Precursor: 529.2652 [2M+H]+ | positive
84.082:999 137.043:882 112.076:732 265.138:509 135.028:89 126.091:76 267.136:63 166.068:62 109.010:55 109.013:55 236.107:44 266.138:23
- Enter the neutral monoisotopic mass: 264.1296
- Determine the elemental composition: C14H20N2OS
- Do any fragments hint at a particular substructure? 84.082 = tetrahydropyridinium (piperidine type)
- Inferred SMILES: O=C(NCCSc1ccccc1)C1CCCNC1
- State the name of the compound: (3R)-N-[2-(phenylsulfanyl)ethyl]piperidine-3-carboxamide
- Instrument: Bruker timsTOF Pro 2
- Energy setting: 60 eV
- CCS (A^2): 235.0
